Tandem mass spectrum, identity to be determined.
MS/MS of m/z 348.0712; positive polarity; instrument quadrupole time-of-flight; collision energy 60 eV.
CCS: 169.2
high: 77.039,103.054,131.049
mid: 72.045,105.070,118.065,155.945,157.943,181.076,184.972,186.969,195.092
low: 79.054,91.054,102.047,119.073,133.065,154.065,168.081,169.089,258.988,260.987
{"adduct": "[M+H]+", "precursor_ion": "C16H19BrN3O+", "formula": "C16H18BrN3O", "groups": "amide; aniline nitrogen; benzene ring; pyridine; aryl bromide", "smiles": "CN(C)C(=O)c1cccc(CCNc2ccc(Br)cn2)c1"}
